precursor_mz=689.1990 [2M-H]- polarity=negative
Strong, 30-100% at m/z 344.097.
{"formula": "C18H19NO4S", "fragments": "344.097 C18H18NO4S-", "rdbe": "10", "smiles": "O=C(O)CN(Cc1ccc(C)cc1)C(=O)c1cc2c(s1)CCOC2", "instrument": "Bruker timsTOF Pro 2", "collision_energy": "20 eV", "ccs": "257.0"}
